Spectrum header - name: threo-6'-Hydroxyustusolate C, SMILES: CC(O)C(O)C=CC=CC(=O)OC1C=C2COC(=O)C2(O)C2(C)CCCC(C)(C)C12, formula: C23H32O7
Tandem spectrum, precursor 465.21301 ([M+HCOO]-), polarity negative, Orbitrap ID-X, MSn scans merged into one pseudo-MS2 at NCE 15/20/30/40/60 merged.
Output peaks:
81.03450/100.0 <C5H5O->
44.99789/82.5 <CHO2->
153.05565/46.0 <C8H9O3->
171.06613/32.6 <C8H11O4->
83.05014/30.2 <C5H7O->
72.02159/18.7 <C3H4O2->
127.07636/13.5 <C7H11O2->
109.02943/13.0 <C6H5O2->
